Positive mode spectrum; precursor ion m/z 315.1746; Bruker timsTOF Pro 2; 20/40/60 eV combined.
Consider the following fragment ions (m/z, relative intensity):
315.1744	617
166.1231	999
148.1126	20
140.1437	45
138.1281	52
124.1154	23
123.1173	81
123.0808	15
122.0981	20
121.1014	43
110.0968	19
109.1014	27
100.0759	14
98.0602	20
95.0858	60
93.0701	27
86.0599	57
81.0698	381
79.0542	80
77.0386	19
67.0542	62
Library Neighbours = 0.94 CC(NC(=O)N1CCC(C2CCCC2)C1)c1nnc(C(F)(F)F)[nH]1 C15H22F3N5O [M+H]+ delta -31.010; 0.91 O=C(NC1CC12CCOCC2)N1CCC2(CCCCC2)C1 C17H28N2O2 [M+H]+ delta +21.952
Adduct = [M+H]+
Neutral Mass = 314.1664
Candidate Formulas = C8H26N8OS2 (+0.7 ppm), C15H26N2O3S (+2.9 ppm), C13H23FN6S (-5.0 ppm); 32 CHNOPSFCl formulas within 10 ppm
Formula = C15H26N2O3S
Fragments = 166.1231 C10H16NO+; 123.1173 C9H15+; 81.0698 C6H9+; 79.0542 C6H7+; 67.0542 C5H7+
Smiles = O=C(NCC1CCS(=O)(=O)C1)N1CCC2(CCCCC2)C1
